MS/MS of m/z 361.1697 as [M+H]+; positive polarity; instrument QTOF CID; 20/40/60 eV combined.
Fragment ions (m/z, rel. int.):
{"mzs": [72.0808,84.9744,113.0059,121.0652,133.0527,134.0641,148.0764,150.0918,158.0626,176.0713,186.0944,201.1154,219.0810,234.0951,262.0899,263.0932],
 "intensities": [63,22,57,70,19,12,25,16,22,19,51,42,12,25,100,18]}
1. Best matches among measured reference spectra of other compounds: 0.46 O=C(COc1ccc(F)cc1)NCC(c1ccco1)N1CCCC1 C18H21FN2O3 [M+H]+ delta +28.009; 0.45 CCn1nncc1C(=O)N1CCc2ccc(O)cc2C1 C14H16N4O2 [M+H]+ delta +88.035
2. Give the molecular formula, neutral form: C18H24N4O2S
3. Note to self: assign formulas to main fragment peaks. 176.0713 C10H10NO2+, 150.0918 C9H12NO+, 148.0764 C9H10NO+, 121.0652 C8H9O+, 72.0808 C4H10N+
4. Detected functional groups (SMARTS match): amide; methoxy; tertiary amine; benzene ring; pyrrolidine
5. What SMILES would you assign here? CCc1nnsc1C(=O)NCC(c1ccc(OC)cc1)N1CCCC1
